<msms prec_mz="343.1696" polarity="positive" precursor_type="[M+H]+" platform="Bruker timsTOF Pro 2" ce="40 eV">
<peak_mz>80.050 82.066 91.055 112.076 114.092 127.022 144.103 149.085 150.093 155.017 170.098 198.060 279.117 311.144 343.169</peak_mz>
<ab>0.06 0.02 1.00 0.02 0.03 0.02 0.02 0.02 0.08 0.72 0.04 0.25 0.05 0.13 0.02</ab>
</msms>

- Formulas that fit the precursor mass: C14H31O5PS (-1.9 ppm), C16H26N2O4S (+2.9 ppm), C13H25ClF2N4O2 (-3.2 ppm), C13H24F2N2O6 (+6.1 ppm); 56 CHNOPSFCl formulas within 10 ppm
- Write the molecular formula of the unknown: C16H26N2O4S
- Structure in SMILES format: COCC1CC(OC)CN1Cc1cccc(S(=O)(=O)N(C)C)c1
